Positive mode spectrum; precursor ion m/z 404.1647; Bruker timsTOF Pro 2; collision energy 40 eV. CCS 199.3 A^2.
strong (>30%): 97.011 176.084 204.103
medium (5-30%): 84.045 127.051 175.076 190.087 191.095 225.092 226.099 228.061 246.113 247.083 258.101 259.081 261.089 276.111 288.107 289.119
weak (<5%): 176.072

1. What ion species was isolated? [M+H]+
2. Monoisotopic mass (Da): 403.1566
3. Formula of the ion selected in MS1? C20H26N3O4S+
4. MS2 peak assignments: 289.119 C15H17N2O4+; 204.103 C12H14NO2+; 97.011 C5H5S+
5. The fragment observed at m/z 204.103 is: C12H14NO2+
6. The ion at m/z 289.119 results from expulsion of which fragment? C5H9NS
7. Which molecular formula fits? C20H25N3O4S
8. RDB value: 10
9. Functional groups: amide; methoxy; tertiary amine; urea; benzene ring; thiophene
10. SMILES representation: CNC(=O)NC(=O)CCN1CCc2cc(OC)c(OC)cc2C1c1cccs1
